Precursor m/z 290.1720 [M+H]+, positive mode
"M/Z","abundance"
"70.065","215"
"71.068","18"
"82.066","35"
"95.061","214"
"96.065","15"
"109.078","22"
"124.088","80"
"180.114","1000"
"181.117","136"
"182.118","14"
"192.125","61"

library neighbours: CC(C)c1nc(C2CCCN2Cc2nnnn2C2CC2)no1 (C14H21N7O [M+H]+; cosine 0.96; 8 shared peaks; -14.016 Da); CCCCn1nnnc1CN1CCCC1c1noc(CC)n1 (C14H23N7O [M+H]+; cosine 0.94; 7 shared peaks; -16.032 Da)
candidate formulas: C13H19N7O (-1.3 ppm), C12H23N3O5 (+3.3 ppm), C15H28ClNS (+5.6 ppm); 14 CHNOPSFCl formulas within 10 ppm
formula: C13H19N7O
smiles: CCc1nc(C2CCCN2Cc2nnnn2C2CC2)no1
instrument: Bruker timsTOF Pro 2
collision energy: 20/40/60 eV combined
ccs: 166.1
